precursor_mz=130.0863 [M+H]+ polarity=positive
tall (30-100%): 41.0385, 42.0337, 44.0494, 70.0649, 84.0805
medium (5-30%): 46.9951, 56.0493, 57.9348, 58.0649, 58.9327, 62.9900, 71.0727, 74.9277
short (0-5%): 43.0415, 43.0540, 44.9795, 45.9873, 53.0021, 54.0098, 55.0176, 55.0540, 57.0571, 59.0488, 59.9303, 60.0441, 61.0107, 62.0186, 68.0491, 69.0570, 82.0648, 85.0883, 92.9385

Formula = C6H11NO2
Precursor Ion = C6H12NO2+
Name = 2-[cyclopropyl(methyl)amino]acetic acid
Smiles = CN(CC(=O)O)C1CC1
Instrument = Orbitrap ID-X
Collision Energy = NCE 60%
